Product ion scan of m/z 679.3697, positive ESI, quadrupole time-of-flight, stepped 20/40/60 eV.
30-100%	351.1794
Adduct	[2M+Na]+
Formula	C18H24N4O2
Fragments	351.1794 C18H24N4NaO2+
